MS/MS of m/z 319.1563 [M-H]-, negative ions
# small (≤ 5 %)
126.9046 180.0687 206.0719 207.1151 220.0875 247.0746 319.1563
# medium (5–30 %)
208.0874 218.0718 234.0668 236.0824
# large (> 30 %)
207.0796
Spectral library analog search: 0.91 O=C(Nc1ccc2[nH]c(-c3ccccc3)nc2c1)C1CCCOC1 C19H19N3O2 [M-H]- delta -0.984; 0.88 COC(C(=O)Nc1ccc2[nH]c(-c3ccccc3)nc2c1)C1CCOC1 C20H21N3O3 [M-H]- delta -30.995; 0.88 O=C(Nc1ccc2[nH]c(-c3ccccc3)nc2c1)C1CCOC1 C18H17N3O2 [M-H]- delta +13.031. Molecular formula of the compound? C19H20N4O. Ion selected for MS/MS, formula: C19H19N4O-. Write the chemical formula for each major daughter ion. 236.0824 C14H10N3O-, 234.0668 C14H8N3O-, 207.0796 C13H9N3-. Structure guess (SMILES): CN1CCCC1C(=O)Nc1ccc(-c2nc3ccccc3[nH]2)cc1. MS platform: Orbitrap ID-X. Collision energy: NCE 60%.
